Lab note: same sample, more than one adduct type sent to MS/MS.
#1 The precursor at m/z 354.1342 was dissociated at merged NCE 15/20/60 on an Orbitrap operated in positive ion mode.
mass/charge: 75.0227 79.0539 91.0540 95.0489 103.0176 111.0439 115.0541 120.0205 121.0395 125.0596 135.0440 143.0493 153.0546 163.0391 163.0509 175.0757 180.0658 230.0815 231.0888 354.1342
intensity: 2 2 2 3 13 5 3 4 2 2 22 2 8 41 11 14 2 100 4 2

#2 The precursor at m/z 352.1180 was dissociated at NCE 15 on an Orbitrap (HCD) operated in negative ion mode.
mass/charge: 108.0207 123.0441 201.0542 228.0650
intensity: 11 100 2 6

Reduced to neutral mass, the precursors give 353.1269 from 354.1342 as [M+H]+; 353.1253 from 352.1180 as [M-H]-.
Q: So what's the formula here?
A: C20H19NO5
Q: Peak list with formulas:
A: from the [M+H]+ precursor, 230.0815 C13H12NO3+; 175.0757 C11H11O2+; 163.0391 C9H7O3+; 135.0440 C8H7O2+; 103.0176 C7H3O+
Q: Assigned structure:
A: COC(=O)c1ccc(C(=O)NCC#CCOc2ccccc2OC)cc1
